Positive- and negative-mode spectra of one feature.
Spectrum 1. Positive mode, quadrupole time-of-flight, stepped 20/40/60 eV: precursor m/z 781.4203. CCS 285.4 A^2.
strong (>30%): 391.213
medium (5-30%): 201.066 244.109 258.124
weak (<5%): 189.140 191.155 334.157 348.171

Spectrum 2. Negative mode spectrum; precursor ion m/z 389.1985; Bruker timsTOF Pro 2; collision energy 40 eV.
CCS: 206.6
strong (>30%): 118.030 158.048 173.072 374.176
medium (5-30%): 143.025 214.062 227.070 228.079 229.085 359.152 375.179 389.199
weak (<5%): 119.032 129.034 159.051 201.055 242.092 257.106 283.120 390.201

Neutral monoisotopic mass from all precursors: 390.2065 from 781.4203 as [2M+H]+; 390.2058 from 389.1985 as [M-H]-.
1. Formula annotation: C23H26N4O2
2. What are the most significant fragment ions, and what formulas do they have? from the [M-H]- precursor, 374.176 C22H22N4O2-; 359.152 C21H19N4O2-; 228.079 C12H10N3O2-; 173.072 C10H9N2O-; 158.048 C9H6N2O-
3. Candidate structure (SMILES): COc1ccc(-c2cc(C(=O)N3CCN(C)CC3Cc3ccccc3)[nH]n2)cc1
